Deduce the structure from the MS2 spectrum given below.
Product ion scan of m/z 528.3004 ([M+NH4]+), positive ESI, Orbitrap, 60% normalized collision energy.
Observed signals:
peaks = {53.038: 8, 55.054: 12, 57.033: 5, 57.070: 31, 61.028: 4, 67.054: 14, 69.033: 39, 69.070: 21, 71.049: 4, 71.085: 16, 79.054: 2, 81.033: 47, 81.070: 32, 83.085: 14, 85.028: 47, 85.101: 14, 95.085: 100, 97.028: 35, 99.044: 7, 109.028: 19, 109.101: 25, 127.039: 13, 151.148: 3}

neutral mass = 510.2676
precursor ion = C23H46NO12+
fragments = 95.085 C7H11+, 85.028 C4H5O2+, 81.033 C5H5O+
diagnostic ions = 57.070 = butyl cation
formula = C23H42O12
class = Lipids and lipid-like molecules > Saccharolipids
smiles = CC(C)CCCCCCCC(=O)OCC1OC(OC2OC(CO)C(O)C(O)C2O)C(O)C(O)C1O
